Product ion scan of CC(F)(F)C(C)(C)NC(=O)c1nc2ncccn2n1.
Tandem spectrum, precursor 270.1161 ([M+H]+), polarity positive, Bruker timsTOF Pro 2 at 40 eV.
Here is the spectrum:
intense, >30% | 147.030
moderate, 5-30% | 79.030 121.051 146.046 164.057
faint, <5% | 87.061 92.025 165.041
Collision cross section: 160.3
